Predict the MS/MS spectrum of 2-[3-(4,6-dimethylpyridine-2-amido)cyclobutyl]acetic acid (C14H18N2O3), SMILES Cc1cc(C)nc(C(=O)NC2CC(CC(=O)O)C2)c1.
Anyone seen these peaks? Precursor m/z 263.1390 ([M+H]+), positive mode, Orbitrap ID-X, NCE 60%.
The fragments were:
High (over 30%) | 71.049 [C4H7O+] 79.054 [C6H7+] 106.065 [C7H8N+] 124.075 [C7H10NO+]
Mid (5 to 30%) | 67.054 [C5H7+] 95.049 [C6H7O+] 133.076 [C8H9N2+]
Low (up to 5%) | 43.018 [C2H3O+] 53.038 [C4H5+]
